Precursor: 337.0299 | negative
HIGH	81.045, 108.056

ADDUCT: [M-H]-
NEUTRAL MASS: 338.0378
FORMULA: C13H15BrN4O2
SMILES: C(=O)(NC(C)(C)c1c[nH]nn1)c1cc(Br)cc(OC)c1
INSTRUMENT: Bruker timsTOF Pro 2
COLLISION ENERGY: stepped 20/40/60 eV
CCS: 188.7
